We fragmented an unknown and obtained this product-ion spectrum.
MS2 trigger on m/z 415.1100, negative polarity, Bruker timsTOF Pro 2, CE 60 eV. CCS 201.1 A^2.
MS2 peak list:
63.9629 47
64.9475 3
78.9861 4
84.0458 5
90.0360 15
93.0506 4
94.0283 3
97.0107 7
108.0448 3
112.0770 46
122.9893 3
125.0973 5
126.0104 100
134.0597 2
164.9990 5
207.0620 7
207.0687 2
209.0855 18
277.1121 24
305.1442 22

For [M+HCOO]- the neutral molecule weighs 415.1100 - 44.9982 = 370.1118.
Mass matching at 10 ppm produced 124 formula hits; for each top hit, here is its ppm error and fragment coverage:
C17H23ClN2O3S 0.0 ppm, 99%
C16H23N2O4PS +0.5 ppm, 99%
C12H20F2N4O5S -1.2 ppm, 99%
C16H15FN8S -1.7 ppm, 99%
C18H18F4N2S -2.4 ppm, 99%
Explained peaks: C17H23ClN2O3S ties C16H15FN8S. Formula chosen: C17H23ClN2O3S (0.0 ppm, RDBE 7).
Fragment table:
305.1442 C17H22ClN2O-, loss of CH2O4S
126.0104 C6H5ClN-, loss of C12H19NO5S
125.0973 C8H13O-, loss of C10H11ClN2O4S
112.0770 C6H10NO-, loss of C12H14ClNO4S
90.0360 C6H4N-, loss of C12H20ClNO5S
84.0458 C4H6NO-, loss of C14H18ClNO4S
63.9629 O2S-, loss of C18H24ClN2O3
Bond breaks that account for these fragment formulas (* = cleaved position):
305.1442 *CCC(CC*)C(=O)NC1CCCN(c2ccccc2Cl)C1
126.0104 *N(*)c1ccccc1Cl
What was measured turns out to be O=C(NC1CCCN(c2ccccc2Cl)C1)C1CCS(=O)(=O)CC1, i.e. C17H23ClN2O3S.
